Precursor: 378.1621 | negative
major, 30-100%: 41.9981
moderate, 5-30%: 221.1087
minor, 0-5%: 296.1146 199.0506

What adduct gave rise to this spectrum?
[M-H]-
Neutral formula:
C22H22FN3O2
Major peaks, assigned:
41.9981 CNO-
Proposed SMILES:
O=C(NCc1c[nH]c(=O)c2ccccc12)N1CCCCC1c1ccc(F)cc1
Instrument:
Orbitrap ID-X
Collision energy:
NCE 30
